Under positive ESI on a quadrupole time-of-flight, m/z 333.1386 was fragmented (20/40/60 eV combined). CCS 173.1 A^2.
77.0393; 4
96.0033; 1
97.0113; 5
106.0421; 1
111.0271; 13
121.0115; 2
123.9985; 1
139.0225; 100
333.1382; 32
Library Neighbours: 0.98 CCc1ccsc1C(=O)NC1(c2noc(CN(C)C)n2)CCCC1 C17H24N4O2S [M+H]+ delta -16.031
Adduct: [M+H]+
Candidate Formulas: C10H19F3N4O5 (+1.7 ppm), C16H20N4O2S (+1.9 ppm), C13H18F6N2O (-3.0 ppm), C16H17FN4O3 (+8.6 ppm); 65 CHNOPSFCl formulas within 10 ppm
Formula: C16H20N4O2S
Fragments: 139.0225 C7H7OS+, 111.0271 C6H7S+, 97.0113 C5H5S+
Groups: amide, methoxy, piperazine, thiophene, pyrimidine
Smiles: CCc1ccsc1C(=O)N1CCN(c2nccc(OC)n2)CC1
